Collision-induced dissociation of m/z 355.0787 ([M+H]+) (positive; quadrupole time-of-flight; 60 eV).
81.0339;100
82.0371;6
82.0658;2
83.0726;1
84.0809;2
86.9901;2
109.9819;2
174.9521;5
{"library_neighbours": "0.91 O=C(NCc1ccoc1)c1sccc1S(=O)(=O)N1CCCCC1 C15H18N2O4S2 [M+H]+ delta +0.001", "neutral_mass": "354.0708", "formula": "C15H18N2O4S2", "fragments": "174.9521 C5H3O3S2+; 81.0339 C5H5O+", "smiles": "C1CCCCN1S(=O)(=O)c1ccsc1C(=O)NCc1ccco1"}
